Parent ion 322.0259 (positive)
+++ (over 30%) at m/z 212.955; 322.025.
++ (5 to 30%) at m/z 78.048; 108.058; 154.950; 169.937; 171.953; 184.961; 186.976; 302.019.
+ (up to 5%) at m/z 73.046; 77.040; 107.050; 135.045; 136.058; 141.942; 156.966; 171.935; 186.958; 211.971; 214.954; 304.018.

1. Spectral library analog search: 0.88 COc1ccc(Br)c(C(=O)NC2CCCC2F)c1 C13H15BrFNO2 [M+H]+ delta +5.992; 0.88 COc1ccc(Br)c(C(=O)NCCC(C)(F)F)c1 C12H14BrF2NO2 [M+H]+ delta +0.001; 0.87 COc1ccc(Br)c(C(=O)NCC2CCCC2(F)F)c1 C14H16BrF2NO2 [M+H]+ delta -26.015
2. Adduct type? [M+H]+
3. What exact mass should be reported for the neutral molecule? 321.0176
4. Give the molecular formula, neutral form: C12H14BrF2NO2
5. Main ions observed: 302.019 C12H14BrFNO2+; 212.955 C8H6BrO2+; 135.045 C8H7O2+
6. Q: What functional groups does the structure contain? amide; methoxy; benzene ring; aryl bromide
7. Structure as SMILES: CCC(NC(=O)c1cc(OC)ccc1Br)C(F)F
8. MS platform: Bruker timsTOF Pro 2
9. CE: stepped 20/40/60 eV
10. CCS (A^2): 157.2
